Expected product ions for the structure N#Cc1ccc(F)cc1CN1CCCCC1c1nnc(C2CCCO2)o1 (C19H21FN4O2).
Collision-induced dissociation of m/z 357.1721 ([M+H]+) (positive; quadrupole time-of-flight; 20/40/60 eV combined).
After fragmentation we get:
s, 30-100% at m/z 217.1122 [C13H14FN2+].
m, 5-30% at m/z 157.1560; 177.0665 [C9H9N2O2+]; 202.0783; 218.0627; 237.0824.
CCS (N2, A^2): 198.7
